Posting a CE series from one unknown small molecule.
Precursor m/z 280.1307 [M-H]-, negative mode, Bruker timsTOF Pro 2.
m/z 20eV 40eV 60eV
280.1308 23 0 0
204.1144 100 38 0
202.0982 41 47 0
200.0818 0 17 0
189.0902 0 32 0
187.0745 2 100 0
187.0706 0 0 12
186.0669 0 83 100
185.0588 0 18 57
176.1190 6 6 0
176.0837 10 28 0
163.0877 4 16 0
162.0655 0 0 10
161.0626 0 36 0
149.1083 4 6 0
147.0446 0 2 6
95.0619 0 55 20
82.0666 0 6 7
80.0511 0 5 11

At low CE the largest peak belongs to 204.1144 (C11H14N3O-); by high CE, 186.0669 (C10H8N3O-) is largest.
{"fragments": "204.1144 C11H14N3O-, 202.0982 C11H12N3O-, 200.0818 C11H10N3O-, 186.0669 C10H8N3O-, 176.0837 C9H10N3O-, 163.0877 C9H11N2O-, 162.0655 C8H8N3O-, 95.0619 C5H7N2-", "formula": "C13H19N3O4", "smiles": "COCC1(C(=O)O)CCCN1C(=O)c1cn(C)nc1C"}
